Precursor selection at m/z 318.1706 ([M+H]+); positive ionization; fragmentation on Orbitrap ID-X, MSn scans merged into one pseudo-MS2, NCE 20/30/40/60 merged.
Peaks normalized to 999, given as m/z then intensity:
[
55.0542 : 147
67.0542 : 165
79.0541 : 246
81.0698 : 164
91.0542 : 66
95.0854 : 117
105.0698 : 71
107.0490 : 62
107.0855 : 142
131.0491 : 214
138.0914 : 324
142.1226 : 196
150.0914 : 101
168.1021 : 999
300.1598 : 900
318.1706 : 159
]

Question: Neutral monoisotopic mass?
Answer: 317.1627
Question: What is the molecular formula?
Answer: C18H23NO4
Question: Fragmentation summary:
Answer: 300.1598 C18H22NO3+; 168.1021 C9H14NO2+; 138.0914 C8H12NO+; 131.0491 C9H7O+; 79.0541 C6H7+
Question: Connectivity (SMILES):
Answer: O=C(O)C(CC(=O)N1CCC2(CCOCC2)C1)c1ccccc1
